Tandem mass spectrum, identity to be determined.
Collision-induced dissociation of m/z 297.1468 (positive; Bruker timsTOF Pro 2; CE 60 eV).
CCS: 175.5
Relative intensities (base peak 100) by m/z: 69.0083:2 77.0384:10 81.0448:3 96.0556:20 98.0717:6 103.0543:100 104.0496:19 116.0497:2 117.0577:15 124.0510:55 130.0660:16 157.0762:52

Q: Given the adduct [M+H]+, what is the neutral mass? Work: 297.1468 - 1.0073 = 296.1395 Da.
10 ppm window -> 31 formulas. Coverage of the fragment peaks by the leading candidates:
C12H17FN6O2 -0.6 ppm, 100%
C13H21N4O2P -2.3 ppm, 100%
C15H16N6O +3.3 ppm, 100%
C12H20N6OS -8.1 ppm, 100%
Result: C15H16N6O (+3.3 ppm, RDBE 11). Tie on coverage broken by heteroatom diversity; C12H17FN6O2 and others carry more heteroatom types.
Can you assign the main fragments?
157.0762 C10H9N2+, loss of C5H8N4O
124.0510 C5H6N3O+, loss of C10H11N3
98.0717 C4H8N3+, loss of C11H9N3O
96.0556 C4H6N3+, loss of C11H11N3O
77.0384 C6H5+, loss of C9H12N6O; phenyl
Product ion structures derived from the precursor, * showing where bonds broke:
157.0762 *Cc1ncc(-c2ccccc2)[nH]1
124.0510 *C(=O)Nc1ccn(C)n1
98.0717 *Nc1ccn(C)n1
96.0556 *Nc1ccn(C)n1
We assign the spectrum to 3-(1-methyl-1H-pyrazol-3-yl)-1-[(5-phenyl-1H-imidazol-2-yl)methyl]urea, formula C15H16N6O, SMILES Cn1ccc(NC(=O)NCc2ncc(-c3ccccc3)[nH]2)n1.
